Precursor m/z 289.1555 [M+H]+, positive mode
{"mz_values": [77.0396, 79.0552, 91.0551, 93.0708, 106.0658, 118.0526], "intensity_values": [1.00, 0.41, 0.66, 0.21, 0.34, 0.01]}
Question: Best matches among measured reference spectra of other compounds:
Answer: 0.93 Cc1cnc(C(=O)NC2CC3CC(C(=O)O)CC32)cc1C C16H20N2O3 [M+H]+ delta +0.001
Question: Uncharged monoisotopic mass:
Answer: 288.1474
Question: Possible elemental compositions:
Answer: C13H21FN2O4 (-1.1 ppm), C16H20N2O3 (+2.9 ppm), C12H24F3O2P (+5.6 ppm), C11H21ClN6O (+5.9 ppm), C11H18F2N6O (-9.7 ppm); 21 CHNOPSFCl formulas within 10 ppm
Question: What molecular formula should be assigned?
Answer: C16H20N2O3
Question: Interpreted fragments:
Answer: 91.0551 C7H7+, 79.0552 C6H7+, 77.0396 C6H5+
Question: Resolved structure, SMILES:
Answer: CCc1cccc(C(=O)NC2CC3CC(C(=O)O)CC32)n1
Question: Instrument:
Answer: Bruker timsTOF Pro 2
Question: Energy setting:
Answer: 60 eV
Question: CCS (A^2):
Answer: 174.6
